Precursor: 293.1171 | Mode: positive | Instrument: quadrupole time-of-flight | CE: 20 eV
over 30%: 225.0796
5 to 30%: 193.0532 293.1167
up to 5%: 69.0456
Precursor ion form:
[M+H]+
Molecular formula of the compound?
C14H17ClN4O
Sum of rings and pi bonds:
8
Putative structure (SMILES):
COC1CC(c2ncc[nH]2)N(Cc2ccncc2Cl)C1
Compound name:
3-chloro-4-{[(4R)-2-(1H-imidazol-2-yl)-4-methoxypyrrolidin-1-yl]methyl}pyridine
